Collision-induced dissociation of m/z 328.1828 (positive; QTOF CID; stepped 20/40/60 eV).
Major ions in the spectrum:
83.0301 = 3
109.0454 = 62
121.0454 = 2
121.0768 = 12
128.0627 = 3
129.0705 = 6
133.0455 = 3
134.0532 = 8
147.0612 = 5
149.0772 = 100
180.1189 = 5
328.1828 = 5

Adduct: [M+H]+
Formula: C19H22FN3O
Smiles: CN(C(=O)C1CCCc2[nH]ncc21)C(c1ccc(F)cc1)C1CC1
